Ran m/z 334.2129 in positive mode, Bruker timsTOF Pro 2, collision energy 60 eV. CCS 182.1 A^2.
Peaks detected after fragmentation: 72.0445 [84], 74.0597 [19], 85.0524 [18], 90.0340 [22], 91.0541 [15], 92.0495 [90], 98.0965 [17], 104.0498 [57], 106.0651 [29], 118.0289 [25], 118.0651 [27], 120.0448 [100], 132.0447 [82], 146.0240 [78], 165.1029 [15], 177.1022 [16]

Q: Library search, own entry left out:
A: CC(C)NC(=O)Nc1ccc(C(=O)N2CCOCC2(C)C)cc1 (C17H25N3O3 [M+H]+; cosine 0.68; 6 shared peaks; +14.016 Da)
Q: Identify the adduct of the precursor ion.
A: [M+H]+
Q: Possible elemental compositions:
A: C18H27N3O3 (+1.1 ppm), C13H27F4N3O2 (+5.1 ppm), C16H26F3N3O (+8.5 ppm), C14H23N9O (+9.2 ppm); 17 CHNOPSFCl formulas within 10 ppm
Q: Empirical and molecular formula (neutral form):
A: C18H27N3O3
Q: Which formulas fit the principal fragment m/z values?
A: 120.0448 C7H6NO+, 92.0495 C6H6N+, 72.0445 C3H6NO+
Q: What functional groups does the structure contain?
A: amide, tertiary amine, benzene ring, morpholine
Q: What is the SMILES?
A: CCC1(C)COCCN1CC(=O)Nc1cccc(C(=O)N(C)C)c1
Q: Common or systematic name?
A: 3-[2-(3-ethyl-3-methylmorpholin-4-yl)acetamido]-N,N-dimethylbenzamide
